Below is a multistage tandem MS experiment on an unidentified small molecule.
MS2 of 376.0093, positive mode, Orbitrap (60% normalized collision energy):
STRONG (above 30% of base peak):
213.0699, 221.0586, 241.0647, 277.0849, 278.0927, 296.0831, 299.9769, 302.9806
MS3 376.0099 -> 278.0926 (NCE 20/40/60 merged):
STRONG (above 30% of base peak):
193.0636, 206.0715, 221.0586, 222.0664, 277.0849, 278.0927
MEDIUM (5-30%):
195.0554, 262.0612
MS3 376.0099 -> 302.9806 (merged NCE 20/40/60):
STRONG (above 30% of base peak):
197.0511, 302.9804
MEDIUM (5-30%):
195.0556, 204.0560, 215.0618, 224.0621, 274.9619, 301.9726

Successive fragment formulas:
C16H12BrFN3O2+ -(BrF)-> C16H12N3O2+
Adduct: [M+H]+
Formula: C16H11BrFN3O2
Smiles: Fc1c(Br)cccc1Nc1ncnc2cc3c(cc12)OCCO3
